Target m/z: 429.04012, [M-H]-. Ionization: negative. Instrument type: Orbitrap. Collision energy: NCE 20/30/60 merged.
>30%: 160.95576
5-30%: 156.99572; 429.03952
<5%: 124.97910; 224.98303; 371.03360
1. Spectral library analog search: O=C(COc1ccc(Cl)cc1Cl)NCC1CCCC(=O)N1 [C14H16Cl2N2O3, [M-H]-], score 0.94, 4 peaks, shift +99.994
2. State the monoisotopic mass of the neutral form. 430.0487
3. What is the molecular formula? C21H16Cl2N2O4
4. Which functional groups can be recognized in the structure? amide; benzene ring; furan; aryl chloride
5. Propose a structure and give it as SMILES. c1ccoc1C(=O)N1CCc2ccc(NC(=O)COc3ccc(Cl)cc3Cl)cc21
